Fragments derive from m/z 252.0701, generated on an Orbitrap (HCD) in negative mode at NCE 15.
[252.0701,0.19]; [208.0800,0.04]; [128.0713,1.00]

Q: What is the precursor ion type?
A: [M-H]-
Q: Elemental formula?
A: C12H15NO3S
Q: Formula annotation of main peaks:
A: 208.0800 C11H14NOS-; 128.0713 C6H10NO2-
Q: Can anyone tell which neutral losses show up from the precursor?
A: CO2 (carbon dioxide) to 208.0800
Q: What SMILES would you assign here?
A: O=C(O)CC1CCCN1C(=O)Cc1ccsc1
